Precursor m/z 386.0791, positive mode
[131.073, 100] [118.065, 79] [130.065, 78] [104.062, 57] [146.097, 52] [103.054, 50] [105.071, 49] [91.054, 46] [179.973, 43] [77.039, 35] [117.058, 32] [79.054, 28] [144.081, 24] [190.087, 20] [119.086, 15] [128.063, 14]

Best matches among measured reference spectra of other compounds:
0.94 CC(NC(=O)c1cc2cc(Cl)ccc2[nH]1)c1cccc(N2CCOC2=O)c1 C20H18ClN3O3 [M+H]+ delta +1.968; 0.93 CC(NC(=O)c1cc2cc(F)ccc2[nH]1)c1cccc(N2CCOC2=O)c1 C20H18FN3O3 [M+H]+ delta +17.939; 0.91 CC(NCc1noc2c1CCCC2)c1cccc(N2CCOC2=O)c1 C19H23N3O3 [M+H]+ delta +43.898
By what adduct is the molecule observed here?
[M+H]+
What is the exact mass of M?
385.0708
Which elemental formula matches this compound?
C16H14F3N3O3S
Ion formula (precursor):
C16H15F3N3O3S+
Annotate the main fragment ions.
131.073 C9H9N+; 130.065 C9H8N+; 118.065 C8H8N+
If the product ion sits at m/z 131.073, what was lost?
C7H6F3N2O3S
Notable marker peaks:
91.054 = benzyl/tropylium, 77.039 = phenyl
Groups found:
amide, carbamate, benzene ring, thiazole, trifluoromethyl
Suggested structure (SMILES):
CC(NC(=O)c1csc(C(F)(F)F)n1)c1cccc(N2CCOC2=O)c1
Instrument:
Bruker timsTOF Pro 2
CE:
60 eV
Collision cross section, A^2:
192.8
